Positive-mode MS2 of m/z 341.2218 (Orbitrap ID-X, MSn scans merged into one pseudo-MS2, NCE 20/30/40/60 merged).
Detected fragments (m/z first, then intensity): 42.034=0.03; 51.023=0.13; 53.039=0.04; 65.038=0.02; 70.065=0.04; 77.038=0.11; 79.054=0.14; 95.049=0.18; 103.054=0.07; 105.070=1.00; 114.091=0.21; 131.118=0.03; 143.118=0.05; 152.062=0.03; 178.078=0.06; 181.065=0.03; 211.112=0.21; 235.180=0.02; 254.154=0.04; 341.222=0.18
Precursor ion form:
[M+H]+
State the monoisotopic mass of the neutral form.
340.2151
Report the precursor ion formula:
C21H29N2O2+
Key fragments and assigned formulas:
211.112 C15H15O+, 114.091 C6H12NO+, 105.070 C8H9+, 95.049 C6H7O+, 79.054 C6H7+
Which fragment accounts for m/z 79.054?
C6H7+
m/z 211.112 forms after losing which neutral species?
C6H14N2O
Diagnostic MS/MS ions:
77.038 = phenyl
Top-ranked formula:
C21H28N2O2
Note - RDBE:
9
Functional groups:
secondary amine, tertiary amine, benzene ring, morpholine
Propose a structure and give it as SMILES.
Cc1ccc(COc2ccccc2CNCCN2CCOCC2)cc1
Assigned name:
N-{2-[(4-methylbenzyl)oxy]benzyl}-2-(morpholin-4-yl)ethanamine
